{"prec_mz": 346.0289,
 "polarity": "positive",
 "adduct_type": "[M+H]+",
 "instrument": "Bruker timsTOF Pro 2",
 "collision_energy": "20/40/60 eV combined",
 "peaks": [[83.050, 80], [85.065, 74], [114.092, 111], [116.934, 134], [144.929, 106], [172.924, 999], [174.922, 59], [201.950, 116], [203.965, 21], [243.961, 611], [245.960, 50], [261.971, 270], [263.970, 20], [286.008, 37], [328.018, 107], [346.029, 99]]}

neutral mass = 345.0212
precursor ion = C13H17BrNO5+
fragments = 261.971 C8H9BrNO4+, 243.961 C8H7BrNO3+, 172.924 C5H2BrO2+
formula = C13H16BrNO5
rdbe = 6
groups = carboxylic acid; amide; furan; aryl bromide
smiles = C1CC(N(CCC(=O)O)C(=O)c2coc(Br)c2)CCO1
name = 3-[1-(5-bromofuran-3-yl)-N-(oxan-4-yl)formamido]propanoic acid
